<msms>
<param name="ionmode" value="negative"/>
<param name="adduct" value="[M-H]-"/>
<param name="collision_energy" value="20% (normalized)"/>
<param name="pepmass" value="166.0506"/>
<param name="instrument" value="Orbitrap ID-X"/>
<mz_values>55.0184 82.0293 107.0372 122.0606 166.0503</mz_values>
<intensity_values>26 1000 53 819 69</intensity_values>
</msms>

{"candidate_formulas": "C6H11F2NS (-0.9 ppm), C8H9NO3 (-2.2 ppm)", "formula": "C8H9NO3", "neutral_losses": "CO2 (carbon dioxide) to 122.0606", "smiles": "Cc1onc(C2CC2)c1C(=O)O", "name": "3-cyclopropyl-5-methyl-1,2-oxazole-4-carboxylic acid"}
